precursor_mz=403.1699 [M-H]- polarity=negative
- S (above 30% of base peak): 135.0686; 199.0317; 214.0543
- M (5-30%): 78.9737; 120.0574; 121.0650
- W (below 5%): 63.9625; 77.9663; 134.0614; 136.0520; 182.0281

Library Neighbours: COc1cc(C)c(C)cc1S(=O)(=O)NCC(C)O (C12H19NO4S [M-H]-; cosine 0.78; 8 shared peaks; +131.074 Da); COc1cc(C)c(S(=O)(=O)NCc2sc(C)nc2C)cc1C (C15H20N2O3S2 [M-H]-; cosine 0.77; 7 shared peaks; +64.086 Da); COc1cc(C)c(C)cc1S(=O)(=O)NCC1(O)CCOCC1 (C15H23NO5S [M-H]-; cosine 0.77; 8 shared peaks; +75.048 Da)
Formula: C21H28N2O4S
Precursor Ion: C21H27N2O4S-
Fragments: 214.0543 C9H12NO3S-, 121.0650 C8H9O-, 120.0574 C8H8O-, 78.9737 HNO2S-, 77.9663 NO2S-
Smiles: c1(CN2CCC(O)C2)ccccc1CNS(=O)(=O)c1c(C)cc(OC)cc1C
Instrument: Bruker timsTOF Pro 2
Collision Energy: 60 eV
Ccs: 196.4
